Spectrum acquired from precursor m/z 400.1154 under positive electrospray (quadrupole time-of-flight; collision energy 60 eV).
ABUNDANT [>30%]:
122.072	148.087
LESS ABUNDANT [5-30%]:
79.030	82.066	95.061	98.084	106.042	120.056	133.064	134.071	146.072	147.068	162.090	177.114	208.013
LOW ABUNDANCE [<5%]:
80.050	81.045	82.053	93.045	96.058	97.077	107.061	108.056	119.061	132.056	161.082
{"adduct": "[M+H]+", "formula": "C17H17ClF3N5O", "smiles": "O=C(CN1CCN(c2cnccn2)CC1)Nc1ccc(Cl)c(C(F)(F)F)c1"}
